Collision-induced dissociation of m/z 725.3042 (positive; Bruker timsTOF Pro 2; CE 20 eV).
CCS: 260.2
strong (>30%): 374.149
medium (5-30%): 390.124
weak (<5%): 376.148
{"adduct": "[2M+Na]+", "neutral_mass": "351.1583", "formula": "C20H21N3O3", "precursor_ion": "C40H42N6NaO6+"}
